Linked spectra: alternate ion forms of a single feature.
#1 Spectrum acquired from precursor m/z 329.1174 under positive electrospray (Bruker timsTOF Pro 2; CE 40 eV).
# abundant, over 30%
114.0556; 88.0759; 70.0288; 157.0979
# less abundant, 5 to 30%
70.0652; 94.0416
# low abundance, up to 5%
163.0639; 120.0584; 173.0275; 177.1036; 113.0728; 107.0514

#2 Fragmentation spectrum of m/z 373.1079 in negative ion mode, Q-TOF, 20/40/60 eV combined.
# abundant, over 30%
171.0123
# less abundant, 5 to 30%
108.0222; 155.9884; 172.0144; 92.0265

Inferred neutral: 328.1101 from 329.1174 as [M+H]+, 328.1097 from 373.1079 as [M+HCOO]-
FORMULA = C14H20N2O5S
FRAGMENTS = from the [M+H]+ precursor, 157.0979 C7H13N2O2+; 114.0556 C5H8NO2+; 88.0759 C4H10NO+; 70.0652 C4H8N+; 70.0288 C3H4NO+
SMILES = CS(=O)(=O)c1ccc(OCCNC(=O)N2CCOCC2)cc1
